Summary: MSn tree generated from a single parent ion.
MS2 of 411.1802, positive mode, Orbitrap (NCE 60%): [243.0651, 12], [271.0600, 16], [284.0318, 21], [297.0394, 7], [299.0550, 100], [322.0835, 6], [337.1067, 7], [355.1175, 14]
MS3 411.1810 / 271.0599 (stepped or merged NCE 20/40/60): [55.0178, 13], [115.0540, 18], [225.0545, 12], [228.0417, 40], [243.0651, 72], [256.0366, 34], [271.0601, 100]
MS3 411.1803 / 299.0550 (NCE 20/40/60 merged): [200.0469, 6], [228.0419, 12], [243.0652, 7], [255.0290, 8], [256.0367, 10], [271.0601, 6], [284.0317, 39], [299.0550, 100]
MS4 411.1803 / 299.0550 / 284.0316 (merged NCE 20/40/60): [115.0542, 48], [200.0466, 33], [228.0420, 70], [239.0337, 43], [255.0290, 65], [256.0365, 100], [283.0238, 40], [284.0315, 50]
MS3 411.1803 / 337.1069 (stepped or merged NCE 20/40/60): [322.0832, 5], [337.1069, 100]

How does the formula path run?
C24H27O6+, minus C9H16O gives C15H11O5+
C24H27O6+, minus C8H16 gives C16H11O6+, minus CH3 gives C15H8O6+
C24H27O6+, minus C4H10O gives C20H17O5+
adduct	[M+H]+
formula	C24H26O6
class	Organoheterocyclic compounds / Benzopyrans
smiles	COc1c(O)cc2oc3cc4c(c(O)c3c(=O)c2c1CC=C(C)C)CCC(C)(C)O4
name	3-isomangostin
